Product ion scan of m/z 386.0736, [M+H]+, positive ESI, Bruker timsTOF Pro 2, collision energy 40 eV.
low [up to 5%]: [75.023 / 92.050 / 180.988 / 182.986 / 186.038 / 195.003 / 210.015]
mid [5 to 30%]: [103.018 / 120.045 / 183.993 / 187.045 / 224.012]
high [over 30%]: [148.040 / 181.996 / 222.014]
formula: C19H16ClN3O2S
smiles: Cc1sc(CNC(=O)c2ccc(C(N)=O)cc2)nc1-c1ccc(Cl)cc1
